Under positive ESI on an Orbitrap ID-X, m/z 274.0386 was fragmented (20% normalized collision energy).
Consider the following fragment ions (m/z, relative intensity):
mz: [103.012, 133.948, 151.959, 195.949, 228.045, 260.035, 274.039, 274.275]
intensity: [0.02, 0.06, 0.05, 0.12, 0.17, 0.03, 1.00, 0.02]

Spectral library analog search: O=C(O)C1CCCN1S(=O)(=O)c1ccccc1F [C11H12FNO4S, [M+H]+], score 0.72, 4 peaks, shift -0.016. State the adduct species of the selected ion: [M+H]+. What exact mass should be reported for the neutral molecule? 273.0305. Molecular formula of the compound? C13H8ClN3O2. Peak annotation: 228.045 C13H9ClN2+. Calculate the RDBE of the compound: 11. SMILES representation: O=[N+]([O-])c1ccc2nc(-c3ccc(Cl)cc3)[nH]c2c1.
